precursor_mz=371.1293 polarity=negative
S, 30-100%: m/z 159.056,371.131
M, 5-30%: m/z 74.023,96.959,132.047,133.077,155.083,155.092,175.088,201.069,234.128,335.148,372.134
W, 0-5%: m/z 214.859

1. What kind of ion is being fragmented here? [M+Cl]-
2. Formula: C16H21FN4O3
3. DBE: 8
4. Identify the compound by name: (2RS,3SR)-N-{[(2S,4S)-4-fluoropyrrolidin-2-yl]methyl}-4-methyl-5-oxo-3-(pyridin-3-yl)morpholine-2-carboxamide
5. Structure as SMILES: CN1C(=O)COC(C(=O)NCC2CC(F)CN2)C1c1cccnc1
6. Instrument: Bruker timsTOF Pro 2
7. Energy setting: 20/40/60 eV combined
8. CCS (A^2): 183.8
